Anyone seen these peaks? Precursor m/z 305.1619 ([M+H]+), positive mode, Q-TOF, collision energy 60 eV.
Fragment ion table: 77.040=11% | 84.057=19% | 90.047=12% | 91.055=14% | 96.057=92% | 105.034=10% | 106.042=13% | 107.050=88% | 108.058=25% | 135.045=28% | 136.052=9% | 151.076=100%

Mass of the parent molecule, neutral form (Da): 304.1535. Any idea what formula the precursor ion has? C15H21N4O3+. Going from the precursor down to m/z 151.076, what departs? C6H10N4O. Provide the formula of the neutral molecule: C15H20N4O3. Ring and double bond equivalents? 8. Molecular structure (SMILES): COc1ccc(CCC(=O)NCc2n[nH]c(C)n2)cc1OC.
